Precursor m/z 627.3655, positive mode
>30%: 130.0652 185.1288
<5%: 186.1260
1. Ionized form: [2M+H]+
2. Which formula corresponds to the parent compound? C18H23N3O2
3. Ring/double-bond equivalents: 9
4. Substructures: carboxylic acid, tertiary amine, benzene ring, indole, piperazine
5. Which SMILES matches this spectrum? O=C(O)C1(CN2CCN(Cc3cc4ccccc4[nH]3)CC2)CC1
6. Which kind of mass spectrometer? Bruker timsTOF Pro 2
7. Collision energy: 60 eV
8. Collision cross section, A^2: 281.1
